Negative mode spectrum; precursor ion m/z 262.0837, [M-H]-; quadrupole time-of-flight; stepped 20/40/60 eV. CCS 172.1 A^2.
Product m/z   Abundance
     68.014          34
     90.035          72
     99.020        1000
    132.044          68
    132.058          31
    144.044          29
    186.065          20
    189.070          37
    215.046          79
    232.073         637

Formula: C12H13N3O4
Smiles: Cc1ccc2oc(C(=O)NC(CO)C(N)=O)cc2n1
Name: (2S)-3-hydroxy-2-({5-methylfuro[3,2-b]pyridin-2-yl}formamido)propanamide
